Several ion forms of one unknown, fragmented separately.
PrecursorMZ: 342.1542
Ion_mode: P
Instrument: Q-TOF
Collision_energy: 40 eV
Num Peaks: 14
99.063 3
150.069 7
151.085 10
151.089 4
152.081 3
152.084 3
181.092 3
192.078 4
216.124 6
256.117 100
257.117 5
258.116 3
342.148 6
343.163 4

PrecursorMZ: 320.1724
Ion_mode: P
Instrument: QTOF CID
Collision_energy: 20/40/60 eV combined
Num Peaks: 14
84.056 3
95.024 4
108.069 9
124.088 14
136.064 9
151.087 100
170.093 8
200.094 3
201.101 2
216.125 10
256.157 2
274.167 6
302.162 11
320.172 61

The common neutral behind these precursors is 319.1650 from 342.1542 as [M+Na]+; 319.1651 from 320.1724 as [M+H]+.
Formula: C15H21N5O3
Fragments: from the [M+H]+ precursor, 302.162 C15H20N5O2+; 216.125 C11H14N5+; 151.087 C8H11N2O+; 124.088 C6H10N3+; 108.069 C6H8N2+
Name: 2-[3-(3-tert-butyl-1H-pyrazole-5-amido)-1H-pyrazol-1-yl]-2-methylpropanoic acid
Smiles: CC(C)(C)c1cc(C(=O)Nc2ccn(C(C)(C)C(=O)O)n2)[nH]n1
